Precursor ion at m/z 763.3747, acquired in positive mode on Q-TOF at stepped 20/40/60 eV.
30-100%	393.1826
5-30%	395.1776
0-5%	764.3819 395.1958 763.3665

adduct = [2M+Na]+
formula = C18H30N2O4S
